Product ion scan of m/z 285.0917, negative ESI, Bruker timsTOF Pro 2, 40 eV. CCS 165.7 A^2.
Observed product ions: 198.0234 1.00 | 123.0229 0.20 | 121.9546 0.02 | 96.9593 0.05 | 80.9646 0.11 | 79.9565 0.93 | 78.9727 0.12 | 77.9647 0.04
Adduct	[M-H]-
Formula	C12H18N2O4S
Groups	carboxylic acid; sulfonamide; benzene ring
Smiles	Cc1ccc(C(CC(=O)O)NS(=O)(=O)N(C)C)cc1
Name	3-[(dimethylsulfamoyl)amino]-3-(4-methylphenyl)propanoic acid
